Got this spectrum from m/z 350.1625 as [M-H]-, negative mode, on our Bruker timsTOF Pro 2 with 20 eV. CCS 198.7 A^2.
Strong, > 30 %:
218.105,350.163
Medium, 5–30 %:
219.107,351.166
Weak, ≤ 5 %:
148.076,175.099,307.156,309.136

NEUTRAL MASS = 351.1695
FORMULA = C19H21N5O2
NAME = N-(3,4-dihydro-2H-1-benzopyran-3-yl)-1',3',5'-trimethyl-1H,1'H-[3,4'-bipyrazole]-5-carboxamide
SMILES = c1ccc2c(c1)CC(NC(=O)c1cc(-c3c(C)nn(C)c3C)n[nH]1)CO2
